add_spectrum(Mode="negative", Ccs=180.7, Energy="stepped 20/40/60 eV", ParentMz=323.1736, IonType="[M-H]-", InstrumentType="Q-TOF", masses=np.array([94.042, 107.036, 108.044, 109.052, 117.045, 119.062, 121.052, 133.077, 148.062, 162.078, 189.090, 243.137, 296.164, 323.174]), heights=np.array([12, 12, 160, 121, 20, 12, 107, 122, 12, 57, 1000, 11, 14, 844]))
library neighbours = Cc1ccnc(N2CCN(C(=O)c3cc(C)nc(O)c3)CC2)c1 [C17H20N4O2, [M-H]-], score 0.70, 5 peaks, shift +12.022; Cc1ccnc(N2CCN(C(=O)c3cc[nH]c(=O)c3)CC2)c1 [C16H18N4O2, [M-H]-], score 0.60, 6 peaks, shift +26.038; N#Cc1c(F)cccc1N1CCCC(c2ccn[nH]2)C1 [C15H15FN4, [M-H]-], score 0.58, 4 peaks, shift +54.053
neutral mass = 324.1811
formula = C16H20N8
fragments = 189.090 C8H9N6-; 162.078 C7H8N5-; 133.077 C8H9N2-
name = 1-{6-[2-(1H-imidazol-2-yl)piperidin-1-yl]pyrimidin-4-yl}-3-methyl-1H-pyrazol-5-amine
smiles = Cc1cc(N)n(-c2cc(N3CCCCC3c3ncc[nH]3)ncn2)n1
